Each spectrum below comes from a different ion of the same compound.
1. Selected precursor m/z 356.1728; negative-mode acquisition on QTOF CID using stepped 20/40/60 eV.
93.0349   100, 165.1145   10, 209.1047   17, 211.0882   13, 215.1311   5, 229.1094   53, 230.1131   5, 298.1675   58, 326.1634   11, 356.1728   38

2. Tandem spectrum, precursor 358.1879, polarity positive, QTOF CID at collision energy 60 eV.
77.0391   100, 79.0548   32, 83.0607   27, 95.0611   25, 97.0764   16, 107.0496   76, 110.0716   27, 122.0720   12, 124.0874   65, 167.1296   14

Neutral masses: 357.1801 from 356.1728 as [M-H]-; 357.1806 from 358.1879 as [M+H]+.
formula: C18H23N5O3
fragments: from the [M-H]- precursor, 326.1634 C17H20N5O2-, 298.1675 C16H20N5O-, 165.1145 C8H13N4-, 93.0349 C6H5O-
smiles: Cn1cc(N2CCN(C(=O)CNC(=O)COc3ccccc3)CC2)cn1
